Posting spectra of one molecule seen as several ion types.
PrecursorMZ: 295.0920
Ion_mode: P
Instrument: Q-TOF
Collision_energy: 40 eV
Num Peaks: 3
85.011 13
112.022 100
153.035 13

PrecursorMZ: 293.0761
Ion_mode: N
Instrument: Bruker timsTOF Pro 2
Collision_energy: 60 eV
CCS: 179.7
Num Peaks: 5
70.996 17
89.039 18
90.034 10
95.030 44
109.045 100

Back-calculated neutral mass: 294.0847 from 295.0920 as [M+H]+, 294.0834 from 293.0761 as [M-H]-.
What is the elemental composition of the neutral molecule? C14H15FN2O2S. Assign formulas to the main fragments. from the [M+H]+ precursor, 153.035 C8H6FO2+, 112.022 C5H6NS+. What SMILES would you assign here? Cc1ncsc1CN(C)Cc1ccc(F)cc1C(=O)O.
